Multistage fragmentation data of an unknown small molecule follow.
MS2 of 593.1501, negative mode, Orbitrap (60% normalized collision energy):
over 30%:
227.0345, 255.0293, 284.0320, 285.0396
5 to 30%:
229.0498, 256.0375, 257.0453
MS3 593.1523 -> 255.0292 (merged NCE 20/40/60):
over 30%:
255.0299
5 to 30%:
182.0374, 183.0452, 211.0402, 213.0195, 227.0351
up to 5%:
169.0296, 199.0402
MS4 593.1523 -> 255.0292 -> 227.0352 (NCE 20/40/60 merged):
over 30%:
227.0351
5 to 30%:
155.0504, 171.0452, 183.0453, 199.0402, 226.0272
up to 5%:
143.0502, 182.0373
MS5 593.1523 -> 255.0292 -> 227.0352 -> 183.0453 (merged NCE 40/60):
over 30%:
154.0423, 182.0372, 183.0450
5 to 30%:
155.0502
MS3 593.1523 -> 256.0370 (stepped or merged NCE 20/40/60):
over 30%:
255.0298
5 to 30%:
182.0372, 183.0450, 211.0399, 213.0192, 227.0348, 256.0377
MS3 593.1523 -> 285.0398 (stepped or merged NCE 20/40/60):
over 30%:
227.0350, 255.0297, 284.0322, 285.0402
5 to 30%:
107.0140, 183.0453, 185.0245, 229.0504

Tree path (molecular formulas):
C27H29O15- -(C13H22O10)-> C14H7O5- -(CO)-> C13H7O4- -(CO2)-> C12H7O2-
C27H29O15- -(C13H21O10)-> C14H8O5-
C27H29O15- -(C12H20O9)-> C15H9O6-
Which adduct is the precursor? [M-H]-. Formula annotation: C27H30O15. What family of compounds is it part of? Phenylpropanoids and polyketides > Flavonoids > Flavonoid glycosides. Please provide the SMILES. CC1OC(OCC2OC(Oc3c(-c4ccc(O)cc4)oc4cc(O)cc(O)c4c3=O)C(O)C(O)C2O)C(O)C(O)C1O. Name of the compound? Nicotiflorin.
